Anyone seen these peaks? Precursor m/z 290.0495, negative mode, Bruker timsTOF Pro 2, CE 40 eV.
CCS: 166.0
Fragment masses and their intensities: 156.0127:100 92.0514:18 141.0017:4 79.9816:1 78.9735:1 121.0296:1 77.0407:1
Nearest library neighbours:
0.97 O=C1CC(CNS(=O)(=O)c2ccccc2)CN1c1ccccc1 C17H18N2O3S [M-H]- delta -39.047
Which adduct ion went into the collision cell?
[M-H]-
Which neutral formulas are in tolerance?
C14H13NO4S (+0.9 ppm), C9H11ClF5N3 (+2.1 ppm), C11H12ClF2N3O2 (-6.3 ppm), C12H16ClFNO2P (-8.1 ppm), C10H6F5N5 (+8.4 ppm); 46 CHNOPSFCl formulas within 10 ppm
Composition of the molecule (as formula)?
C14H13NO4S
What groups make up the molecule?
carboxylic acid, sulfonamide, benzene ring
Which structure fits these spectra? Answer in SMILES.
O=C(O)c1ccc(CNS(=O)(=O)c2ccccc2)cc1
